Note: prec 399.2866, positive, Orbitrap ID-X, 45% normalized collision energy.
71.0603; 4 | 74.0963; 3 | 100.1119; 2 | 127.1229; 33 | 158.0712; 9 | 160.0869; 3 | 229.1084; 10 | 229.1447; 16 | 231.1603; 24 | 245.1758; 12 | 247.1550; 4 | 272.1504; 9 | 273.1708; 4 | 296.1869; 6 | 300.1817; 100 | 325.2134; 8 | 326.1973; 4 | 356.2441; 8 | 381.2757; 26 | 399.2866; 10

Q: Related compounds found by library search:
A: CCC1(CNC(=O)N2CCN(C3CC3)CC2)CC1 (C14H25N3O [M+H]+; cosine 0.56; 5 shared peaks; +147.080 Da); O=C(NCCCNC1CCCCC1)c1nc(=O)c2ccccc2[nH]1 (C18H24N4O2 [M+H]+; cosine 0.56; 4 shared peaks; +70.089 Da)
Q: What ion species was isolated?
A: [M+H]+
Q: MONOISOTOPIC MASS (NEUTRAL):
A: 398.2794
Q: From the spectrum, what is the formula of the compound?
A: C22H34N6O
Q: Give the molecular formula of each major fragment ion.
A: 381.2757 C22H33N6+; 300.1817 C16H22N5O+; 272.1504 C14H18N5O+; 231.1603 C13H19N4+; 229.1447 C13H17N4+; 229.1084 C12H13N4O+; 158.0712 C9H8N3+; 127.1229 C7H15N2+
Q: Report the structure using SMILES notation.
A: CCN(CC)c1nc(C(=O)N2CCN(CC(C)C)CC2)nc2nc(C)cc(C)c12
Q: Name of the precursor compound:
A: N,N-DIETHYL-5,7-DIMETHYL-2-[4-(2-METHYLPROPYL)PIPERAZINE-1-CARBONYL]PYRIDO[2,3-D]PYRIMIDIN-4-AMINE
